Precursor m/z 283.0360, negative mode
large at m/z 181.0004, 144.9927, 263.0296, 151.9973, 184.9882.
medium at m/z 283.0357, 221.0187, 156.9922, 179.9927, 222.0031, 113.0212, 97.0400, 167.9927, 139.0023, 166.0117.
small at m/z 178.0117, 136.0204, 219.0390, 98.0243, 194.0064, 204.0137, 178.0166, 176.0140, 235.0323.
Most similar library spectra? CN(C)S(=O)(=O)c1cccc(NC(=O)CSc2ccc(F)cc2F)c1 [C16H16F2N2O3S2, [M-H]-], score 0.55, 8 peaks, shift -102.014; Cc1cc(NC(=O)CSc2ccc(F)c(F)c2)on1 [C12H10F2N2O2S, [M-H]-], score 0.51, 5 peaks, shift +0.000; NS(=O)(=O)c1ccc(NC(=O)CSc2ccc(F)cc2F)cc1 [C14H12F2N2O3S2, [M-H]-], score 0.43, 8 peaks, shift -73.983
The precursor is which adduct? [M-H]-
Determine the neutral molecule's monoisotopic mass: 284.0431
Best-fit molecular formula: C12H10F2N2O2S
Major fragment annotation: 263.0296 C12H8FN2O2S-, 184.9882 C8H3F2OS-, 181.0004 C8H4FNOS-, 151.9973 C7H3FNS-, 144.9927 C6H3F2S-
Compound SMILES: Cc1cc(NC(=O)CSc2ccc(F)cc2F)on1
Which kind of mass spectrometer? Bruker timsTOF Pro 2
Collision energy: 20 eV
CCS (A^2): 160.9
